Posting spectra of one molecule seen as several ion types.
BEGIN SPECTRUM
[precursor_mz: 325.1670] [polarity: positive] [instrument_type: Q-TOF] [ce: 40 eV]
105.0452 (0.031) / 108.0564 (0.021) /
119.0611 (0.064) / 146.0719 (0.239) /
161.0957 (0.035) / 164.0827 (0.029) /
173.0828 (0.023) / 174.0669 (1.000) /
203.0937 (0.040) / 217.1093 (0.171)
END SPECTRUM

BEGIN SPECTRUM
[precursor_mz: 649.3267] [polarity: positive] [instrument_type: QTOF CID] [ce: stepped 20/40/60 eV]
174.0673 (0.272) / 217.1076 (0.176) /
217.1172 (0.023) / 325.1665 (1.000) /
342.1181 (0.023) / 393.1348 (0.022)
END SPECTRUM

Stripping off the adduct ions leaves 324.1597 from 325.1670 as [M+H]+, 324.1597 from 649.3267 as [2M+H]+.
Question: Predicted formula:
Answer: C18H20N4O2
Question: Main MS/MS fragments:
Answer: from the [M+H]+ precursor, 217.1093 C11H13N4O+, 203.0937 C10H11N4O+, 174.0669 C9H8N3O+, 146.0719 C8H8N3+
Question: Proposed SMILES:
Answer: Cc1cccc(OCCNC(=O)c2cnc3cc(C)nn3c2C)c1
